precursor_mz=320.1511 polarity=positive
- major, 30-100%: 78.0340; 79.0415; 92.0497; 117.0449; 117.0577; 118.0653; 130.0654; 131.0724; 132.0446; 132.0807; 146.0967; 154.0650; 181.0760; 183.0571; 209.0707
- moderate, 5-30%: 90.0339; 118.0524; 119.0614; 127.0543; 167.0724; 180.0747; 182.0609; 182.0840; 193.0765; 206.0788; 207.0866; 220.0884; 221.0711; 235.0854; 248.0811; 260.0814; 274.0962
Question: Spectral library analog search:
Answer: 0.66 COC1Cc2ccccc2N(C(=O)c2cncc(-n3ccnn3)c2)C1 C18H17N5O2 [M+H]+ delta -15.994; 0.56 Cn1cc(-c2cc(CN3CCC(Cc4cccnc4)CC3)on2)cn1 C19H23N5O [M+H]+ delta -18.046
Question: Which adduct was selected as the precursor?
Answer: [M+H]+
Question: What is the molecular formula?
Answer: C18H17N5O
Question: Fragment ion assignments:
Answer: 181.0760 C12H9N2+; 146.0967 C10H12N+; 118.0653 C8H8N+; 79.0415 C5H5N+; 78.0340 C5H4N+
Question: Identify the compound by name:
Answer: 3-methyl-1-[5-(1H-1,2,3-triazol-1-yl)pyridine-3-carbonyl]-1,2,3,4-tetrahydroquinoline
Question: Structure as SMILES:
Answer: CC1Cc2ccccc2N(C(=O)c2cncc(-n3ccnn3)c2)C1
Question: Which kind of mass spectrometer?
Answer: Bruker timsTOF Pro 2
Question: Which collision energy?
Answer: 60 eV
Question: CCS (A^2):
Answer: 179.2
